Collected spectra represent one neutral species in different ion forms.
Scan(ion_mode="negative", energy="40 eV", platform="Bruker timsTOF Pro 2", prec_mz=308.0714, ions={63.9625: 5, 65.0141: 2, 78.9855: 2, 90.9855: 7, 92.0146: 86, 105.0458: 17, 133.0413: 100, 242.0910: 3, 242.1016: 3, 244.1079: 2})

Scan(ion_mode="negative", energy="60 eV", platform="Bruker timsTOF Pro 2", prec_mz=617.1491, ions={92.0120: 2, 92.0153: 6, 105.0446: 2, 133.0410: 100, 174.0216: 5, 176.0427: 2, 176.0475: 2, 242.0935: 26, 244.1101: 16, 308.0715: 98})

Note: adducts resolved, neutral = 309.0787 from 308.0714 as [M-H]-; 309.0782 from 617.1491 as [2M-H]-.
Top-ranked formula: C13H15N3O4S
Assigned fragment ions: from the [2M-H]- precursor, 244.1101 C13H14N3O2-, 242.0935 C13H12N3O2-, 174.0216 C6H8NO3S-, 133.0410 C7H5N2O-
Structural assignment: C1CC(CNC(=O)c2cc(-c3ccco3)[nH]n2)CS1(=O)=O
